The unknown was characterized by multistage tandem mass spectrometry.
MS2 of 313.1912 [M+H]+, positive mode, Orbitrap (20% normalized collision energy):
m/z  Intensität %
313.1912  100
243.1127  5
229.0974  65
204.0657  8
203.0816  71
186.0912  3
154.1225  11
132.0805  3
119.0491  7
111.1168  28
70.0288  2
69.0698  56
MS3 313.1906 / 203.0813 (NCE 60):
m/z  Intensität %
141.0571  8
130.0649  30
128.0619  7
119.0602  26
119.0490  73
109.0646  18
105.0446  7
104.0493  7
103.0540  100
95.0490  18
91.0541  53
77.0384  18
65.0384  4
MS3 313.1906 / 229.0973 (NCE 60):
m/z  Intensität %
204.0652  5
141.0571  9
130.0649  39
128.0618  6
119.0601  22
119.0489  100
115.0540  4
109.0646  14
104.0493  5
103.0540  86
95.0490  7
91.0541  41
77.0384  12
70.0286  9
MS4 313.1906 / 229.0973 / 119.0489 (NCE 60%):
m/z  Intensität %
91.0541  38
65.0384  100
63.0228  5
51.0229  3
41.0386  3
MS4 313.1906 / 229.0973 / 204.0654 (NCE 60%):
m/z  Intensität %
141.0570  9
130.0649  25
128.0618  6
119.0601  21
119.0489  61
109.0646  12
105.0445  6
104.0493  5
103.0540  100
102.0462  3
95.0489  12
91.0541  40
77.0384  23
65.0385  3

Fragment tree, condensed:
C19H25N2O2+, minus C8H14 gives C11H11N2O2+
C19H25N2O2+, minus C6H12 gives C13H13N2O2+, minus C5H6N2O gives C8H7O+
What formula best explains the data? C19H24N2O2. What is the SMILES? CC1CC(C)N(C(=O)c2cc(-c3ccc(C)cc3)on2)C(C)C1. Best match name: 2,4,6-trimethyl-1-{[5-(4-methylphenyl)-3-isoxazolyl]carbonyl}piperidine.
